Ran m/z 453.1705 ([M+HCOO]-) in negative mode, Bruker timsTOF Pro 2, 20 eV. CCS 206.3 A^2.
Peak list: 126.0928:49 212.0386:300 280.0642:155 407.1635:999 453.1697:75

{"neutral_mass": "408.1719", "formula": "C20H28N2O5S", "neutral_losses": "CH2O2 (formic acid from the adduct) to 407.1635", "smiles": "C1CCC(C(=O)NC(C)CC(=O)N2CCOc3ccc(S(C)(=O)=O)cc32)CC1"}
